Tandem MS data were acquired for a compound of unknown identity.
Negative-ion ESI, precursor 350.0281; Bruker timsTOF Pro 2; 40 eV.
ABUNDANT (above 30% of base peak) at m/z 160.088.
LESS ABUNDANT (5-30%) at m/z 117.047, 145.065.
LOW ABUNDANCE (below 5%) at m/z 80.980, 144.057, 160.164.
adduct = [M-H]-
formula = C14H13N3O4S2
smiles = CN(C)c1ccc(C#N)c(NS(=O)(=O)c2cc(C(=O)O)cs2)c1
